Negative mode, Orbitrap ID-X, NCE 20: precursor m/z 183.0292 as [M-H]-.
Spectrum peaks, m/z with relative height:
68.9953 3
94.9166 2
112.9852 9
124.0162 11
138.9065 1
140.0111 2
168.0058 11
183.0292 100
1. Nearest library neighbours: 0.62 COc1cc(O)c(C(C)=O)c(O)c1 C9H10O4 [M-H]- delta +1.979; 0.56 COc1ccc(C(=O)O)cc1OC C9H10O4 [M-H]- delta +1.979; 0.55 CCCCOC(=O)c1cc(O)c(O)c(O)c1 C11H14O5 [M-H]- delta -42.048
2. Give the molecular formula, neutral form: C8H8O5
3. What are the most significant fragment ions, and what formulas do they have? 168.0058 C7H4O5-, 124.0162 C6H4O3-
4. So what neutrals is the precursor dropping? CH3 (a methyl radical) to 168.0058
5. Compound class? Benzoic acids and derivatives
6. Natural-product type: Shikimates and Phenylpropanoids > Phenolic acids (C6-C1)
7. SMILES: COC(=O)c1cc(O)c(O)c(O)c1
8. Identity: Methyl gallate
